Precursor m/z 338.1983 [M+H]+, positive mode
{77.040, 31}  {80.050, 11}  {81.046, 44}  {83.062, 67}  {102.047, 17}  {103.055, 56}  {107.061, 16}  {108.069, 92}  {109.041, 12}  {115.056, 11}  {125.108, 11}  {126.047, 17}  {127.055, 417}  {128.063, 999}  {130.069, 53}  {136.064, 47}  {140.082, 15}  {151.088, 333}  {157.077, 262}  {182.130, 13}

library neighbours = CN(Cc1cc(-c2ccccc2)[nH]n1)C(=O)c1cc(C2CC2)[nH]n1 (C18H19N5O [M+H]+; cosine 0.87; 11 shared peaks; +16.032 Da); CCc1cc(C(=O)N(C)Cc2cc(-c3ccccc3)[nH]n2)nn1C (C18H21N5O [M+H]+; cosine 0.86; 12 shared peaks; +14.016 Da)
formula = C19H23N5O
diagnostic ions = 77.040 = phenyl
smiles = CC(C)c1cc(C(=O)N(C)Cc2cc(-c3ccccc3)[nH]n2)n(C)n1
instrument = Bruker timsTOF Pro 2
collision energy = 60 eV
ccs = 191.0
